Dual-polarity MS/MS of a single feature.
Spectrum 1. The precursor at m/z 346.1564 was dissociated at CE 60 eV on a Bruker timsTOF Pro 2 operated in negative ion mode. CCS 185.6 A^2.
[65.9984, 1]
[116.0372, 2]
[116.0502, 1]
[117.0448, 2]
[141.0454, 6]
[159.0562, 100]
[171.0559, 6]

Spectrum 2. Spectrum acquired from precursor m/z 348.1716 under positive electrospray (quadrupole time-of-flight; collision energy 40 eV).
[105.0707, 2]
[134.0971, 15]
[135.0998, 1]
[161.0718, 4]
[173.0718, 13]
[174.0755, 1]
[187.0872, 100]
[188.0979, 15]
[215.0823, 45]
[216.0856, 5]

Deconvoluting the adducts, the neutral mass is 347.1637 from 346.1564 as [M-H]-; 347.1643 from 348.1716 as [M+H]+.
{"formula": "C21H21N3O2", "fragments": "from the [M-H]- precursor, 171.0559 C10H7N2O-; 159.0562 C9H7N2O-; 141.0454 C9H5N2-", "smiles": "O=C(CCCc1nc2ccccc2c(=O)[nH]1)N1CCc2ccccc2C1"}
